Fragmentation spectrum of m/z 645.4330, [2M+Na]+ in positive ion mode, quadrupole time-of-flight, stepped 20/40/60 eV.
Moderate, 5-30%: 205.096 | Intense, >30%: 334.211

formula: C16H29N3O3
fragments: 334.211 C16H29N3NaO3+; 205.096 C9H14N2NaO2+
name: 2-ethyl-6-methyl-N-[4-(methylcarbamoyl)cyclohexyl]morpholine-4-carboxamide
smiles: CCC1CN(C(=O)NC2CCC(C(=O)NC)CC2)CC(C)O1
